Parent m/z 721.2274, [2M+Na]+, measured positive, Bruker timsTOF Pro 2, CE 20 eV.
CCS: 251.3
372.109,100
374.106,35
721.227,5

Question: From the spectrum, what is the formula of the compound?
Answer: C17H20ClN3O3
